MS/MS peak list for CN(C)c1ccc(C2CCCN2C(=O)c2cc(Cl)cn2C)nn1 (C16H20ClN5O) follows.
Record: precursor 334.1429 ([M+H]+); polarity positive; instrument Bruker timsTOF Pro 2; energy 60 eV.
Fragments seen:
strong (>30%): 118.053 [C7H6N2+] 131.061 [C8H7N2+] 132.069 [C8H8N2+] 133.077 142.006 [C6H5ClNO+] 160.087 [C9H10N3+] 161.095 176.119 [C10H14N3+]
